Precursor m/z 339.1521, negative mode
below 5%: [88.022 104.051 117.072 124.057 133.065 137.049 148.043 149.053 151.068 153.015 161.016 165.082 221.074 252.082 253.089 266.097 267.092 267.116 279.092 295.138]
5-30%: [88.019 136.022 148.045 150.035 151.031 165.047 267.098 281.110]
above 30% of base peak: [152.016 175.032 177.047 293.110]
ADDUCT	[M-H]-
CANDIDATE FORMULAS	C11H24N4O8 (-0.1 ppm), C20H21FN2O2 (+2.0 ppm), C15H19F3N6 (-8.7 ppm); 48 CHNOPSFCl formulas within 10 ppm
FORMULA	C20H21FN2O2
RDBE	11
SMILES	O=C(Nc1cc(F)cc(N2CCOCC2)c1)c1ccc2c(c1)CCC2
INSTRUMENT	Bruker timsTOF Pro 2
COLLISION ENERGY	60 eV
CCS	193.3
